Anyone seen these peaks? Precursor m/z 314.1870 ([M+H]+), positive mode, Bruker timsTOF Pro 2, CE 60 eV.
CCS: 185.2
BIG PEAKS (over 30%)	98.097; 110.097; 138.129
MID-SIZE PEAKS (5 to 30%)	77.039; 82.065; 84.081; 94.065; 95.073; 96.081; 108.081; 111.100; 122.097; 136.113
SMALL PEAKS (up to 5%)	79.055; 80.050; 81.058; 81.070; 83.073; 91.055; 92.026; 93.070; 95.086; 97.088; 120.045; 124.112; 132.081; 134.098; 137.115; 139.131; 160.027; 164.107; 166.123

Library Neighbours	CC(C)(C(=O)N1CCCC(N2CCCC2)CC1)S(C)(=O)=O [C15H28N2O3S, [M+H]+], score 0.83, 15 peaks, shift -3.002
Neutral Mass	313.1790
Formula	C18H23N3O2
Groups	methoxy, tertiary amine, benzene ring, piperidine, pyrrolidine
Smiles	COc1ccccc1-c1noc(C2CCC3CC(C)CN3C2)n1
Name	6-[3-(2-methoxyphenyl)-1,2,4-oxadiazol-5-yl]-2-methyl-octahydroindolizine
